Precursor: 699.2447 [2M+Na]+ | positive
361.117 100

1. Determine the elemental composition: C19H18N2O4
2. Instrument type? Bruker timsTOF Pro 2
3. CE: 20 eV
4. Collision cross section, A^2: 248.4
